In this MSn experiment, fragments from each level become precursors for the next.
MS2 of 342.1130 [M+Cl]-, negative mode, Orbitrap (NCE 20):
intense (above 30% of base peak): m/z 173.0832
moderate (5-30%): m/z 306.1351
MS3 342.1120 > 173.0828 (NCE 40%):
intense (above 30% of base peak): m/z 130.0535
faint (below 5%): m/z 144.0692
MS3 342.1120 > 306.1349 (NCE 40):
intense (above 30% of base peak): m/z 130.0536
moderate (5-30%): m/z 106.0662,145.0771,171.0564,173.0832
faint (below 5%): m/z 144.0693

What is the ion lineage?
C17H17ClN5O- -(C8H8ClNO)-> C9H9N4-
C17H17ClN5O- -(ClH)-> C17H16N5O-
1. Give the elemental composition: C17H17N5O
2. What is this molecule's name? DDX3-IN-1
3. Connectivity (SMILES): Cc1cn(-c2ccc(NC(=O)Nc3ccccc3C)cc2)nn1
